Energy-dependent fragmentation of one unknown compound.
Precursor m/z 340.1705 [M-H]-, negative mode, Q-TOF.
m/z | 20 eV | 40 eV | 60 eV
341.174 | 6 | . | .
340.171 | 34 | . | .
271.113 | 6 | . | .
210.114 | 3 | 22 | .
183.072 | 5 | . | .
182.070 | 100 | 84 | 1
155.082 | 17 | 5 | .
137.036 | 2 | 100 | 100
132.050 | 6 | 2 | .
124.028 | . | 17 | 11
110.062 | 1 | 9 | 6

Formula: C16H27N3O3S
Name: 2-(methylsulfanyl)-N-[(oxan-4-yl)[3-(propan-2-yl)-1,2,4-oxadiazol-5-yl]methyl]butanamide
Smiles: C(=O)(NC(c1nc(C(C)C)no1)C1CCOCC1)C(CC)SC
